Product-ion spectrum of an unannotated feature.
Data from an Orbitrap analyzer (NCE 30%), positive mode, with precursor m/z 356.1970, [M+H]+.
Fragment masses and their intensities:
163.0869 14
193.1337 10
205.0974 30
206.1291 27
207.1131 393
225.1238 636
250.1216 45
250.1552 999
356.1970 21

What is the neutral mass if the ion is [M+H]+? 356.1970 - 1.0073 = 355.1897 Da.
5 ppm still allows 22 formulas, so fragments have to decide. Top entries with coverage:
C20H25N3O3 +0.4 ppm, 98%
C10H23F2N9O3 +1.5 ppm, 97%
C13H25N9OS -1.6 ppm, 97%
C17H26FN3O4 -2.8 ppm, 98%
C10H26FN9O2S -4.8 ppm, 97%
Tied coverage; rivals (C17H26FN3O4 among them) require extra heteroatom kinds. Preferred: C20H25N3O3, +0.4 ppm, RDBE 10.
Fragment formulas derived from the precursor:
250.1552 C13H20N3O2+, loss of C7H6O
207.1131 C11H15N2O2+, loss of C9H11NO
Bond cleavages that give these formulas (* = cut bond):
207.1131 *C(=O)c1nn(CC)c2c1CC(C)OC2C
The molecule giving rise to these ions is CCn1nc(C(=O)N2CCOc3ccccc3C2)c2c1C(C)OC(C)C2 (C20H25N3O3).
